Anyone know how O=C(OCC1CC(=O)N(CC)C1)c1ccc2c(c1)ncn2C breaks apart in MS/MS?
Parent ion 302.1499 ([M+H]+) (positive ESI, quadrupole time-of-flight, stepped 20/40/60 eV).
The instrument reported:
Tall (30-100%)	159.056, 302.151
Medium (5-30%)	131.061, 177.067
Short (0-5%)	92.050, 104.050, 116.037, 126.092, 133.076
CCS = 170.3
